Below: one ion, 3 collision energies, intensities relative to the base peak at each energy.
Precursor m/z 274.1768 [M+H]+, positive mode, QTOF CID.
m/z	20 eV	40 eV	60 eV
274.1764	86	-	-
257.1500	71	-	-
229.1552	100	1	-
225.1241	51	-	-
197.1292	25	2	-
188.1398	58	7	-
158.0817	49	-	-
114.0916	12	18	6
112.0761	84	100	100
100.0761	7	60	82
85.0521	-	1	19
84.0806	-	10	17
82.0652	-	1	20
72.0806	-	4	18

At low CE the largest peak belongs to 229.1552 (C11H21N2O3+); by high CE, 112.0761 (C6H10NO+) is largest.
FRAGMENTS	257.1500 C12H21N2O4+, 229.1552 C11H21N2O3+, 225.1241 C11H17N2O3+, 197.1292 C10H17N2O2+, 188.1398 C8H18N3O2+, 158.0817 C7H12NO3+, 114.0916 C6H12NO+, 112.0761 C6H10NO+
FORMULA	C12H23N3O4
SMILES	COCCC(=O)N(CC(N)=O)CC1CN(C)CCO1
